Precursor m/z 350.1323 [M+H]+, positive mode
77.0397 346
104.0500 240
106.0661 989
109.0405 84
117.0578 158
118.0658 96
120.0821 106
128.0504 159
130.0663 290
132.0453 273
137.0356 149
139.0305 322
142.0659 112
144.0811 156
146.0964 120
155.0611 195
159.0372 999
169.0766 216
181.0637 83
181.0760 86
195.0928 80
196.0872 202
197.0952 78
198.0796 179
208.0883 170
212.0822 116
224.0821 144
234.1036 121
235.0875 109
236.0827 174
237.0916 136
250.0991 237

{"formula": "C17H17F2N3O3", "fragments": "169.0766 C8H10FN2O+; 159.0372 C6H5F2N2O+; 155.0611 C7H8FN2O+; 139.0305 C6H4FN2O+; 104.0500 C7H6N+", "smiles": "Cn1ncc(C(=O)OCC2CC(=O)N(c3ccccc3)C2)c1C(F)F", "instrument": "Bruker timsTOF Pro 2", "collision_energy": "60 eV", "ccs": "174.4"}
